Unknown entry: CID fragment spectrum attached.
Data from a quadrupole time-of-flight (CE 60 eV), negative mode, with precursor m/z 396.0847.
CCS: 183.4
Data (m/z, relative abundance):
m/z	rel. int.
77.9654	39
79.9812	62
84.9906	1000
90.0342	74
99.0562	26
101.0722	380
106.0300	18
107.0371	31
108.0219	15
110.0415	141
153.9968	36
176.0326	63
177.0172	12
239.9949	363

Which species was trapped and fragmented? [M-H]-
Neutral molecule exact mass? 397.0919
Deduce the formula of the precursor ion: C14H17F3N3O5S-
Which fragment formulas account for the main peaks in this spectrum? 239.9949 C7H5F3NO3S-, 101.0722 C4H9N2O-, 84.9906 CF3O-
Label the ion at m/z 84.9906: CF3O-
What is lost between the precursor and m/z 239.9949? C7H12N2O2
Predicted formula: C14H18F3N3O5S
What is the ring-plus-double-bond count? 6
What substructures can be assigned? amide, sulfonamide, benzene ring, trifluoromethyl
Assigned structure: CNC(=O)CN(C)C(=O)CCNS(=O)(=O)c1ccc(OC(F)(F)F)cc1
So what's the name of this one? N-methyl-N-[(methylcarbamoyl)methyl]-3-[4-(trifluoromethoxy)benzenesulfonamido]propanamide
